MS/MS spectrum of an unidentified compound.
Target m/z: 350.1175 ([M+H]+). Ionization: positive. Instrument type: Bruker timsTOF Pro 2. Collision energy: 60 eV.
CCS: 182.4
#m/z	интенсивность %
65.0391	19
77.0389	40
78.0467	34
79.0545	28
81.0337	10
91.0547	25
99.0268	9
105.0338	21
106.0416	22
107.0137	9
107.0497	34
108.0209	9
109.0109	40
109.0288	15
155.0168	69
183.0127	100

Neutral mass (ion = [M+H]+): 350.1175 - 1.0073 = 349.1102 Da.
At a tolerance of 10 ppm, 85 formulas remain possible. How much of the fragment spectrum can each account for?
C14H13F2N7O2 +1.0 ppm, 100%
C16H19N3O4S +1.7 ppm, 100%
C11H14F3N7O3 -2.3 ppm, 100%
Fragment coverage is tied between C16H19N3O4S and C14H13F2N7O2; the assignment is C16H19N3O4S (+1.7 ppm, RDBE 9).
Proposed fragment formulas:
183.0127 C8H7O3S+, loss of C8H13N3O
155.0168 C7H7O2S+, loss of C9H13N3O2
109.0109 C6H5S+, loss of C10H15N3O4
107.0497 C7H7O+, loss of C9H13N3O3S
77.0389 C6H5+, loss of C10H15N3O4S; phenyl
Output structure c1ccc(S(C)(=O)=O)cc1C(=O)N1CCCC(c2noc(C)n2)C1, formula C16H19N3O4S.
